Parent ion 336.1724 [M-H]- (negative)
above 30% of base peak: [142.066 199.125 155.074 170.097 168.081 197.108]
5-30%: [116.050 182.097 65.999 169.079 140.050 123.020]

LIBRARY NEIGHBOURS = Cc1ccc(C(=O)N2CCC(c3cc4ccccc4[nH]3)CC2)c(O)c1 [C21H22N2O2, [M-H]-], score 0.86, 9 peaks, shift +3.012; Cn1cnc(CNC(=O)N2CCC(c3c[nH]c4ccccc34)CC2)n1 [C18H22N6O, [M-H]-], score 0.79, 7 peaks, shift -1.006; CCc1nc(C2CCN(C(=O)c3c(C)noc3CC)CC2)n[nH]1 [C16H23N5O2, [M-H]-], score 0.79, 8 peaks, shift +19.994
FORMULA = C20H23N3O2
FRAGMENTS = 199.125 C13H15N2-; 170.097 C12H12N-; 168.081 C12H10N-; 155.074 C11H9N-; 142.066 C10H8N-
RDBE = 11
SMILES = CCc1noc(C)c1C(=O)N1CCC(c2cc3ccccc3[nH]2)CC1
NAME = 2-[1-(3-ethyl-5-methyl-1,2-oxazole-4-carbonyl)piperidin-4-yl]-1H-indole
INSTRUMENT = Bruker timsTOF Pro 2
COLLISION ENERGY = 60 eV
CCS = 188.3
